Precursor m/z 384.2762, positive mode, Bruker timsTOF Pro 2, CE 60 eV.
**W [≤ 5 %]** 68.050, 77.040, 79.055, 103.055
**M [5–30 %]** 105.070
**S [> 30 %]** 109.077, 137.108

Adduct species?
[M+H]+
Elemental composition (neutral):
C22H33N5O
Report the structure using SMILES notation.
CCn1nc(C)c(CNCc2cccc(CN3CCCC(C(N)=O)C3)c2)c1C
